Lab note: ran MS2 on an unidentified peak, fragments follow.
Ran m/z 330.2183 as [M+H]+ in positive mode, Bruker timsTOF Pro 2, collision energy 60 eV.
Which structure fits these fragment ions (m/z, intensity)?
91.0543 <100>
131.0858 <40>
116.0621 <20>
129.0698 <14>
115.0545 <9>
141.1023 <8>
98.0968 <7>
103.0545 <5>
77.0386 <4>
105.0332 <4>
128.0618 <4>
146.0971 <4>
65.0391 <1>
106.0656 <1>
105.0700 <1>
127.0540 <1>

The [M+H]+ assignment implies a neutral mass of 330.2183 - 1.0073 = 329.2110 Da.
With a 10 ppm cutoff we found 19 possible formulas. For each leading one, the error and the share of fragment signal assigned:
C19H27N3O2 +2.1 ppm, 100%
C12H24FN9O +6.8 ppm, 89%
C14H25F2N7 -8.9 ppm, 96%
Top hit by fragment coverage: C19H27N3O2 [+2.1 ppm, RDBE 8]
Going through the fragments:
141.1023 C7H13N2O+, loss of C12H15NO
131.0858 C10H11+, loss of C9H17N3O2
129.0698 C10H9+, loss of C9H19N3O2
116.0621 C9H8+, loss of C10H20N3O2
115.0545 C9H7+, loss of C10H21N3O2
103.0545 C8H7+, loss of C11H21N3O2
98.0968 C6H12N+, loss of C13H16N2O2
91.0543 C7H7+, loss of C12H21N3O2; benzyl/tropylium
77.0386 C6H5+, loss of C13H23N3O2; phenyl
Formula C19H27N3O2 - structure CC(=O)N1CCC(CNC(=O)N2CCC(c3ccccc3)C2)CC1.
